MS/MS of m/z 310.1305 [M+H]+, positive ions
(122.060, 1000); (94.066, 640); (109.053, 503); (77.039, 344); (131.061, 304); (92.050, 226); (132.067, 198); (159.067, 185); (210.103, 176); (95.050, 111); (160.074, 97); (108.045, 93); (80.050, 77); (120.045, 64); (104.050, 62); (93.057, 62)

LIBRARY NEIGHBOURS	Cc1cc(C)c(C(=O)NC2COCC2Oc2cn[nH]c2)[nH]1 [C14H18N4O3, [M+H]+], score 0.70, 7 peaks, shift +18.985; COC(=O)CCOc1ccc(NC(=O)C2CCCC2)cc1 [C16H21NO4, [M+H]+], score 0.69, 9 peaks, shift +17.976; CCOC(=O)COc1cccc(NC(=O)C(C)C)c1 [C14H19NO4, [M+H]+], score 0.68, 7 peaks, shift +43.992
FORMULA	C16H15N5O2
NAME	N-{2-[(1-phenyl-1H-1,2,3,4-tetrazol-5-yl)methoxy]phenyl}acetamide
SMILES	CC(=O)Nc1ccccc1OCc1nnnn1-c1ccccc1
INSTRUMENT	Bruker timsTOF Pro 2
COLLISION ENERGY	40 eV
CCS	167.8
